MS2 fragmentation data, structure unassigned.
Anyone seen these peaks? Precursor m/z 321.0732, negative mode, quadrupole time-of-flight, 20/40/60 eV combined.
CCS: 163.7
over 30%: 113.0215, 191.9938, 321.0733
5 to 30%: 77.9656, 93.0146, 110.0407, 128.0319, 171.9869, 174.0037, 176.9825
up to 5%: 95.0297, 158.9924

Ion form [M-H]-; neutral M computed as 321.0732 + 1.0073 = 322.0805.
Formula: C12H16F2N2O4S, +1.8 ppm, RDBE 5 (one of 86 candidates at 10 ppm).
Peak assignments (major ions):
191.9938 C6H4F2NO2S-, loss of C6H11NO2
176.9825 C6H3F2O2S-, loss of C6H12N2O2
171.9869 C6H3FNO2S-, loss of C6H12FNO2
113.0215 C6H3F2-, loss of C6H12N2O4S
77.9656 NO2S-, loss of C12H15F2NO2
The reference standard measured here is (2S)-6-amino-2-(2,3-difluorobenzenesulfonamido)hexanoic acid, C12H16F2N2O4S, NCCCCC(NS(=O)(=O)c1cccc(F)c1F)C(=O)O.
